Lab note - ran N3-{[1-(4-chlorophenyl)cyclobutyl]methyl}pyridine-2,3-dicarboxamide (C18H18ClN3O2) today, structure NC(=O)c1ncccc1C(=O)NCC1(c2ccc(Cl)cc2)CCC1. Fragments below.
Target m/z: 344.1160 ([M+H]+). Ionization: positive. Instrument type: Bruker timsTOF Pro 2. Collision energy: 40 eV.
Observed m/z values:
- 93.045	6 "C5H5N2+"
- 121.040	9 "C6H5N2O+"
- 125.016	100 "C7H6Cl+"
- 131.024	2 "C7H3N2O+"
- 149.035	34 "C7H5N2O2+"
- 179.062	4 "C11H12Cl+"
CCS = 177.9
